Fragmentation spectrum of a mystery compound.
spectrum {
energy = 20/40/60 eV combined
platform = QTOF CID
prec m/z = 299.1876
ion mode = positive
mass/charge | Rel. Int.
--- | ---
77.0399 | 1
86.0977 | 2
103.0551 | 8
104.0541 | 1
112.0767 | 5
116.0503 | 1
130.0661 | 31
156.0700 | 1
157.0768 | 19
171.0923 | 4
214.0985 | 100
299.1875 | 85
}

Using [M+H]+, the arithmetic 299.1876 - 1.0073 gives 298.1803 Da for M.
Mass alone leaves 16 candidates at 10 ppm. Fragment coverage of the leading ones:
C15H27N2O2P -2.3 ppm, 68%
C17H22N4O +3.2 ppm, 99%
C9H26N6O3S +5.4 ppm, 73%
C10H19FN10 +8.4 ppm, 85%
C10H19FN10 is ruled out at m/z 112.0767, a fragment that C17H22N4O explains as C6H10NO+.
Note: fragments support C17H22N4O best. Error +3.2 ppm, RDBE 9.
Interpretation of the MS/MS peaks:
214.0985 C12H12N3O+, loss of piperidine (C5H11N)
171.0923 C11H11N2+, loss of C6H12N2O
157.0768 C10H9N2+, loss of C7H14N2O
112.0767 C6H10NO+, loss of C11H13N3
Substructure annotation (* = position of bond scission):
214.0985 *C(=O)NCc1ccccc1-n1ccnc1C
171.0923 *Cc1ccccc1-n1ccnc1C
157.0768 *c1ccccc1-n1ccnc1C
112.0767 *C(=O)N1CCCCC1
Candidate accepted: Cc1nccn1-c1ccccc1CNC(=O)N1CCCCC1, C17H22N4O.
